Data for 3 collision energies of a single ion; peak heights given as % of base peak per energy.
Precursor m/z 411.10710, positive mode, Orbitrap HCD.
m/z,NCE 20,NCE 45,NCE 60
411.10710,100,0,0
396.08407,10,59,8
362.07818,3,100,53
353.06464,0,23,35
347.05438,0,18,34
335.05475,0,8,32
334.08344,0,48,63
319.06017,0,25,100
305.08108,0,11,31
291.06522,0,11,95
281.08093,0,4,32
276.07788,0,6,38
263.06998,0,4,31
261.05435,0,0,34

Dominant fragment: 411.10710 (C22H19O8+) at low energy, 319.06017 (C19H11O5+) at high energy.
1. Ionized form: [M+H]+
2. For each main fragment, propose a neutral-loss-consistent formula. 396.08407 C21H16O8+; 362.07818 C21H14O6+; 353.06464 C19H13O7+; 347.05438 C20H11O6+; 335.05475 C19H11O6+; 334.08344 C20H14O5+; 319.06017 C19H11O5+; 305.08108 C19H13O4+
3. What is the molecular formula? C22H18O8
4. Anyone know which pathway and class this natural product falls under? Shikimates and Phenylpropanoids / Lignans / Arylnaphthalene and aryltetralin lignans
5. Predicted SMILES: COc1cc(-c2c3c(c(O)c4cc5c(cc24)OCO5)COC3=O)cc(OC)c1OC
6. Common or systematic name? Dehydropodophyllotoxin
7. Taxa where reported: Hernandia ovigera, Hernandia guianensis and others
